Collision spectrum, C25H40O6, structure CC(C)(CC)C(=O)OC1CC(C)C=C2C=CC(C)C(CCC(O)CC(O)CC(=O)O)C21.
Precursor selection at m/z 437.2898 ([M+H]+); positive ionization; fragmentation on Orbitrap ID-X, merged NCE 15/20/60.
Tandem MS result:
BEGIN PEAKS
105.0699/30.5
131.0856/35.5
143.0856/63.6
145.1013/33.1
157.1013/28.6
159.1169/34.5
169.1014/25.5
173.1326/59.9
199.1481/100.0
201.1638/48.2
215.1795/34.7
225.1638/48.8
243.1742/45.8
267.1741/36.2
285.1848/96.5
303.1954/89.3
END PEAKS
